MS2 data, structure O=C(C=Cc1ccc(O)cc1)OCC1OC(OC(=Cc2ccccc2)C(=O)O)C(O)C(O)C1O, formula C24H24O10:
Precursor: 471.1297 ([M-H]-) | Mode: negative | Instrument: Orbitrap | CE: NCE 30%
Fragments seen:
peaks = [(91.055, 12, "C7H7-"), (119.050, 100, "C8H7O-"), (145.029, 80, "C9H5O2-"), (161.061, 3, "C10H9O2-"), (163.040, 60, "C9H7O3-"), (187.039, 3, "C11H7O3-"), (247.060, 3, "C13H11O5-"), (307.080, 61, "C15H15O7-"), (325.091, 4, "C15H17O8-")]
